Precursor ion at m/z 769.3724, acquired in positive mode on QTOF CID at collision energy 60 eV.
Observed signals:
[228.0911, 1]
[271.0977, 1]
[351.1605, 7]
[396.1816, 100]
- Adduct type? [2M+Na]+
- Give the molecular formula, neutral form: C19H24FN5O2
- What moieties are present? amide; benzene ring; aryl fluoride
- Structure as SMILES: CCCc1nc(C(=O)NC2(C(N)=O)CCCCC2)nn1-c1ccccc1F
